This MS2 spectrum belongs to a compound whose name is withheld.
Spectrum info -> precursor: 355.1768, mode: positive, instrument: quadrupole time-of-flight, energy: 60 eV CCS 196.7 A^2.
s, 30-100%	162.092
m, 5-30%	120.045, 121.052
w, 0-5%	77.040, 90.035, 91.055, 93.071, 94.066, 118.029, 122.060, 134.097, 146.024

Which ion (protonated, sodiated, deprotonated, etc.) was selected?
[M+H]+
Determine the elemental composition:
C19H22N4O3
Resolved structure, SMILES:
c1ccc(C(=O)NCC(N)=O)cc1NC(=O)c1cc(C)n(C2CC2)c1C
What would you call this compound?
N-{3-[(carbamoylmethyl)carbamoyl]phenyl}-1-cyclopropyl-2,5-dimethyl-1H-pyrrole-3-carboxamide
